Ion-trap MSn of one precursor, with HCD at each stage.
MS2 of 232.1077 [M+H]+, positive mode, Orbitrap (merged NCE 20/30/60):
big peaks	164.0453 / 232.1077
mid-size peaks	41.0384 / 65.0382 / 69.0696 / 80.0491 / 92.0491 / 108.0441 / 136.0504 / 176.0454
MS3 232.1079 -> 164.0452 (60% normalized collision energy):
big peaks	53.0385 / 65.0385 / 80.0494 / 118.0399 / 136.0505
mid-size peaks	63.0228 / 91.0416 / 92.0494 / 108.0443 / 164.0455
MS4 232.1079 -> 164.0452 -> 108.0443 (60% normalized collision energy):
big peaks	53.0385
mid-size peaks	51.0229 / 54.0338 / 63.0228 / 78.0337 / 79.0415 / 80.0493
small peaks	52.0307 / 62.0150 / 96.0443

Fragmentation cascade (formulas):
C12H14N3O2+ -(C5H8)-> C7H6N3O2+ -(CN2O)-> C6H6NO+
Question: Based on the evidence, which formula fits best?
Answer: C12H13N3O2
Question: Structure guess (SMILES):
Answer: CC(C1CC1)n1ncc2cc(C(=O)O)cnc21
